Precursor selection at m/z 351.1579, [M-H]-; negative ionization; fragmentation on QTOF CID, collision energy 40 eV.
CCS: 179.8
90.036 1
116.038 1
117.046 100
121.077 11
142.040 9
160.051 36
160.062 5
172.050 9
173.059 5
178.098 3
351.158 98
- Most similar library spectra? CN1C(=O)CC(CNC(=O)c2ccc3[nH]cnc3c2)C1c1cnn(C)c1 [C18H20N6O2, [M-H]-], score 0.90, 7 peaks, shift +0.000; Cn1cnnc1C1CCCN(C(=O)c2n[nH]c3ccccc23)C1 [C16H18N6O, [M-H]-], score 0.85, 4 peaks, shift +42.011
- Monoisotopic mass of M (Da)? 352.1648
- Give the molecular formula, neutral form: C18H20N6O2
- Anyone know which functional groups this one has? amide, lactam, benzene ring, imidazole, pyrazole
- Structure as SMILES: CN1C(=O)CC(CNC(=O)c2cccc3[nH]cnc23)C1c1cnn(C)c1
